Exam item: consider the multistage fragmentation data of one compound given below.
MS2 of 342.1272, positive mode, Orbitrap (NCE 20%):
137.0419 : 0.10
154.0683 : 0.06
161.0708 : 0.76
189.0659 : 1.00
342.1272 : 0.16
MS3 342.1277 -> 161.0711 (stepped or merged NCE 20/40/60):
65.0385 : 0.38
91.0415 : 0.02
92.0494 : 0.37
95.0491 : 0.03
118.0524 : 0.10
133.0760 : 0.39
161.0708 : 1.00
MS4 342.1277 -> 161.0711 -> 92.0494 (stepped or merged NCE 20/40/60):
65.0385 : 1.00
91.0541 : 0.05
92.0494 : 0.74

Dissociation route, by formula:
C18H20N3O2S+ -(C9H11NOS)-> C9H9N2O+ -(C3H3NO)-> C6H6N+
{"adduct": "[M+H]+", "formula": "C18H19N3O2S", "smiles": "Cn1c(=O)n(CC(=O)N2CCCC2c2ccsc2)c2ccccc21"}
